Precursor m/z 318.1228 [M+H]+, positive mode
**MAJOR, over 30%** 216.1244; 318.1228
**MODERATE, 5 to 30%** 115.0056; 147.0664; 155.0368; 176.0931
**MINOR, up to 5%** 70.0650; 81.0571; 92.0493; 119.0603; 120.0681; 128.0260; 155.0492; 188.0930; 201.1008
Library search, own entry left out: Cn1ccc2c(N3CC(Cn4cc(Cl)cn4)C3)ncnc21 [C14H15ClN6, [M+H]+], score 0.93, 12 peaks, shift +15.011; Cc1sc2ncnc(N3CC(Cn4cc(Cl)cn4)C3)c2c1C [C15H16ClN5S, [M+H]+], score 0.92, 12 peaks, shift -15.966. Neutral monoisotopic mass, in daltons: 317.1156. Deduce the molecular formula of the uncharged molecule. C14H16ClN7. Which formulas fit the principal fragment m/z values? 216.1244 C11H14N5+, 176.0931 C8H10N5+, 155.0368 C7H8ClN2+, 147.0664 C7H7N4+, 115.0056 C4H4ClN2+. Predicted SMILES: Cc1nc(N2CC(Cn3cc(Cl)cn3)C2)c2cnn(C)c2n1. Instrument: Orbitrap ID-X. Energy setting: stepped or merged NCE 20/45/60.
